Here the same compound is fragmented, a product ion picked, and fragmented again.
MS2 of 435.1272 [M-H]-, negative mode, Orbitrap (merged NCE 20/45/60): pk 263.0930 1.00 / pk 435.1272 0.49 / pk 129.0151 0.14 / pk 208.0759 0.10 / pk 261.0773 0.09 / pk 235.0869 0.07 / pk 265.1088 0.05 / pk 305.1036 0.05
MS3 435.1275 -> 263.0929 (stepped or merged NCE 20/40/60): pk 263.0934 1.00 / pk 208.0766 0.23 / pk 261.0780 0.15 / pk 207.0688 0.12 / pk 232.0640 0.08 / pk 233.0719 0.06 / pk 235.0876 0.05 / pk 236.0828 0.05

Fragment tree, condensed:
C23H17F2N4O3- -(C8H6F2O2)-> C15H11N4O-
formula	C23H18F2N4O3
smiles	O=C(COc1ccc(F)c(F)c1)N1CCc2c(nc3cc(-c4ccccc4)[nH]n3c2=O)C1
